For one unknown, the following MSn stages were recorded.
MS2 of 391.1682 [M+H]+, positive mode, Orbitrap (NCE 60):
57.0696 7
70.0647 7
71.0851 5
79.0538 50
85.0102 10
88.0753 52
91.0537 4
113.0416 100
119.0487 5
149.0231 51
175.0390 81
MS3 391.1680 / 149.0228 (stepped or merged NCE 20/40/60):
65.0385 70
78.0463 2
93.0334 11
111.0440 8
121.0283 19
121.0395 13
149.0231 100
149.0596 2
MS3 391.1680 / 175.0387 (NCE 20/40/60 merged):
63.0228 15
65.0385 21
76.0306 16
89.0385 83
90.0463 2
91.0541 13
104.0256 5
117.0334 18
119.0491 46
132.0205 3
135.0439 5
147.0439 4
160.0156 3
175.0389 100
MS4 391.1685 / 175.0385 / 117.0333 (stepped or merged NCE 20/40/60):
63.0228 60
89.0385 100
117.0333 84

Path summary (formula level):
C20H27N2O4S+, minus C10H20N2OS gives C10H7O3+, minus C2H2O2 gives C8H5O+
Q: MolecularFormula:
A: C20H26N2O4S
Q: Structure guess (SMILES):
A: COc1cccc2cc(C(=O)NCC3(N4CCOCC4)CCSCC3)oc12
